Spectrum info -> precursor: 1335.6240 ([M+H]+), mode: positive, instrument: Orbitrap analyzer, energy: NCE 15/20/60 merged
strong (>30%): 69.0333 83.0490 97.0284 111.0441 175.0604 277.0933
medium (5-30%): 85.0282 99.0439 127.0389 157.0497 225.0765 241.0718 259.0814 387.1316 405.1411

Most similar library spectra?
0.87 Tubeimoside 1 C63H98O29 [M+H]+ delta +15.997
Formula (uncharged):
C63H98O30
Please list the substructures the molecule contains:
lactone, alcohol, glycoside
Structure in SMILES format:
CC1OC2OC3C(OCC(O)C3O)OC(=O)C34CCC(C)(C)CC3C3=CCC5C6(C)CC(O)C(OC7OC(CO)C(O)C(O)C7OC7OCC(OC(=O)CC(C)(O)CC(=O)OC1C(OC1OCC(O)C(O)C1O)C2O)C(O)C7O)C(C)(CO)C6CCC5(C)C3(C)CC4O
Record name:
Tubeimoside II
Note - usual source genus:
Bolbostemma
